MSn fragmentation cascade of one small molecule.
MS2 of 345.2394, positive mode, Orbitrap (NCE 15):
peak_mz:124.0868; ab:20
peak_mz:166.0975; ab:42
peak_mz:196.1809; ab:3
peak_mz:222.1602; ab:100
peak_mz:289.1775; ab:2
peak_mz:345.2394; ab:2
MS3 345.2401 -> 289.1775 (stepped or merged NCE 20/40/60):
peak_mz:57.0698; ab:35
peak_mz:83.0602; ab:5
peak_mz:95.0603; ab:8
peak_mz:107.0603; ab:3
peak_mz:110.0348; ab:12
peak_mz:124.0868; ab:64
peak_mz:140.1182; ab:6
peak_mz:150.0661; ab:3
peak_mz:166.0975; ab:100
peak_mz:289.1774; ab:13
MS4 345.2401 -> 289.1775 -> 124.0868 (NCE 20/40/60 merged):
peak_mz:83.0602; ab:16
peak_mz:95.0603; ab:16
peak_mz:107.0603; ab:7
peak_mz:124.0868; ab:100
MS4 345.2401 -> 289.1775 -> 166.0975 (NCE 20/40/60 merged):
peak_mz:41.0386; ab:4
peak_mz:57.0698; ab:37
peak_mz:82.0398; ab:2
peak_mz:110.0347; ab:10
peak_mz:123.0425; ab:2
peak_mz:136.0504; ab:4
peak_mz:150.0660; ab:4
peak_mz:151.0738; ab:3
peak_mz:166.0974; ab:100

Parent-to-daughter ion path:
C18H29N6O+ -(C4H8)-> C14H21N6O+ -(C8H11N3O)-> C6H10N3+
C18H29N6O+ -(C4H8)-> C14H21N6O+ -(C6H9N3)-> C8H12N3O+
- Which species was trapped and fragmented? [M+H]+
- Anyone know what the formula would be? C18H28N6O
- Annotated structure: Cc1nccc(CNC(=O)Nc2cc(C(C)(C)C)nn2C(C)(C)C)n1
